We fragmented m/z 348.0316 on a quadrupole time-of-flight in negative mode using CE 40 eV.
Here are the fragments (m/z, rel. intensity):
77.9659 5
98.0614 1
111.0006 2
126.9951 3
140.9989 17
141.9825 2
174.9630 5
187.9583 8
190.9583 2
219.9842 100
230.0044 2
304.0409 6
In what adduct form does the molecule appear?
[M-H]-
Neutral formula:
C13H16ClNO6S
Suggested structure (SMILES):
COc1ccc(Cl)cc1S(=O)(=O)N1CCCC(O)(C(=O)O)C1
